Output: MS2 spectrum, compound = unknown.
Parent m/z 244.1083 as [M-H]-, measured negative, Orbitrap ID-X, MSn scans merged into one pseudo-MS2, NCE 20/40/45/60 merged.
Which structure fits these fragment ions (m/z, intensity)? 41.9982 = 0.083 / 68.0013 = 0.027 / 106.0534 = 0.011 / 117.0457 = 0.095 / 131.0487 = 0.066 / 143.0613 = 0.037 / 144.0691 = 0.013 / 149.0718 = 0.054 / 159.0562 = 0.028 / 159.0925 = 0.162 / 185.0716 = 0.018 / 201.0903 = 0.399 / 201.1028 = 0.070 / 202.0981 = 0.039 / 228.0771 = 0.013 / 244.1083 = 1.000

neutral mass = 245.1164
precursor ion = C13H14N3O2-
neutral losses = CHNO (isocyanic acid) to 201.1028
diagnostic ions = 41.9982 = cyanate
formula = C13H15N3O2
groups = amide, lactam, benzene ring
smiles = C(C)(=O)Nc1ccc(C2=NNC(=O)CC2C)cc1
